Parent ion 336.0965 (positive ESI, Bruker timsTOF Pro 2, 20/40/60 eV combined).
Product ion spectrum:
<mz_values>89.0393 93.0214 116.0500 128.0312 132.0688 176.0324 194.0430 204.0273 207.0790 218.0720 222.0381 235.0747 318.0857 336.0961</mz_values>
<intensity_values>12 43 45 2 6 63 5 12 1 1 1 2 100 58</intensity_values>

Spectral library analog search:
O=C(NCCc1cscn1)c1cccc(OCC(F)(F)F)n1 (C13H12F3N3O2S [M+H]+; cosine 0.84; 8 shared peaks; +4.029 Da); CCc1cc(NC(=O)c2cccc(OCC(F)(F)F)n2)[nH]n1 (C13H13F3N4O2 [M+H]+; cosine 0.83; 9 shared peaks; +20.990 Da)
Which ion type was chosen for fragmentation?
[M+H]+
Deduce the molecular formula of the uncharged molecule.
C16H12F3N3O2
Determine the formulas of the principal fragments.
318.0857 C16H11F3N3O+; 204.0273 C8H5F3NO2+; 176.0324 C7H5F3NO+; 116.0500 C8H6N+; 93.0214 C5H3NO+
Number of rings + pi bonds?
11
Anyone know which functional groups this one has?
amide, benzene ring, pyridine, indole, trifluoromethyl
Give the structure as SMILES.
O=C(Nc1ccc2[nH]ccc2c1)c1cccc(OCC(F)(F)F)n1
